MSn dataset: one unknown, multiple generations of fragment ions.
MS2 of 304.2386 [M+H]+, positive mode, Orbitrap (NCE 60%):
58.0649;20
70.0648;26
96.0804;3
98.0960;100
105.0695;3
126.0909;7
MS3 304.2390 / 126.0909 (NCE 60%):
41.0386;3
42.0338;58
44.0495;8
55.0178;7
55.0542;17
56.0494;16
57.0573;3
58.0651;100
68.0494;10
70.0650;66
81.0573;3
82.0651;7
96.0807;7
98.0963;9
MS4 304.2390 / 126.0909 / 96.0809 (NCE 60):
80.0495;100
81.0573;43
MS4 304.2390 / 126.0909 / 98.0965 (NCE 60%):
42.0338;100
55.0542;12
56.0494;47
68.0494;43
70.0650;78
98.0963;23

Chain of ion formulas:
C18H30N3O+, minus C11H18N2 gives C7H12NO+, minus CH2O gives C6H10N+
C18H30N3O+, minus C11H18N2 gives C7H12NO+, minus CO gives C6H12N+
Question: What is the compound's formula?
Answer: C18H29N3O
Question: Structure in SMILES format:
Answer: Cc1ccc(C(CNC(=O)C2CCCN(C)C2)N(C)C)cc1
